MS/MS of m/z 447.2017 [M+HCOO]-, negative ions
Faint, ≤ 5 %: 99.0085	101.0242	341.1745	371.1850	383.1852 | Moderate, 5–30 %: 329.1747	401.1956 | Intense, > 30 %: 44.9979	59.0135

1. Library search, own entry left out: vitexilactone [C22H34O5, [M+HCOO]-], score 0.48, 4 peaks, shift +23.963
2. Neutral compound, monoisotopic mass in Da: 402.2042
3. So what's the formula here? C23H30O6
4. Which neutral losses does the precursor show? CH2O2 (formic acid from the adduct) to 401.1956
5. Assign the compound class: Lipids and lipid-like molecules > Steroids and steroid derivatives > Pregnane steroids
6. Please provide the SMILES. CC(=O)OCC(=O)C1(O)CCC2C3CCC4=CC(=O)C=CC4(C)C3C(O)CC21C
7. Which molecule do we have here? prednisolone acetate
8. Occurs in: Rehmannia glutinosa
9. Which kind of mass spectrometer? Orbitrap ID-X
10. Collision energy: 20% (normalized)
